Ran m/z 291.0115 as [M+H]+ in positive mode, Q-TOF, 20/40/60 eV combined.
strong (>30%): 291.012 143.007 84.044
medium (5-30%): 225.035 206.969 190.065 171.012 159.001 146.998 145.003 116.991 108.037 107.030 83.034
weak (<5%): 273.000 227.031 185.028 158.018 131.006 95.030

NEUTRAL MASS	290.0041
PRECURSOR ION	C9H9ClFN4O2S+
FRAGMENTS	108.037 C7H5F+, 107.030 C7H4F+, 83.034 C2H3N4+
FORMULA	C9H8ClFN4O2S
RDBE	7
GROUPS	sulfonamide; benzene ring; aryl fluoride; aryl chloride
SMILES	Cc1cc(S(=O)(=O)Nc2nnc[nH]2)c(Cl)cc1F
